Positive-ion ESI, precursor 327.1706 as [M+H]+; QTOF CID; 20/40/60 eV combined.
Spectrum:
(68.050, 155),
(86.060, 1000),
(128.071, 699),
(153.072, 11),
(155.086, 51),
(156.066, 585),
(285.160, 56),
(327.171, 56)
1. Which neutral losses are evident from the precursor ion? C2H2O (ketene) to 285.160
2. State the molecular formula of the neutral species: C19H22N2O3
3. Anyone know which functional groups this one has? amide, alcohol, benzene ring, pyrrolidine
4. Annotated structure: CC(=O)N1CC(O)CC1C(=O)NCCc1cccc2ccccc12
